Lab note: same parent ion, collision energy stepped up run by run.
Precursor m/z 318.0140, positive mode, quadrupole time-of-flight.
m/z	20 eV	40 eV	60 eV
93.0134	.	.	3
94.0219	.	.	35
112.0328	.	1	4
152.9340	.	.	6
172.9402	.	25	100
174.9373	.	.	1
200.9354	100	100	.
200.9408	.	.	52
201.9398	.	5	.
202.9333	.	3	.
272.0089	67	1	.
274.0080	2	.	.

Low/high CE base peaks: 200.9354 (C7H3BrFO+) / 172.9402 (C6H3BrF+).
Q: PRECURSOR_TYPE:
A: [M+H]+
Q: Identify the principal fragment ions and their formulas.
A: 272.0089 C11H12BrFNO+; 200.9354 C7H3BrFO+; 172.9402 C6H3BrF+; 94.0219 C6H3F+
Q: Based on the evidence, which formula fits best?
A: C12H13BrFNO3
Q: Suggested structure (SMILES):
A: CC(C)C(NC(=O)c1cc(F)ccc1Br)C(=O)O
Q: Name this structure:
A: (2R)-2-[(2-bromo-5-fluorophenyl)formamido]-3-methylbutanoic acid
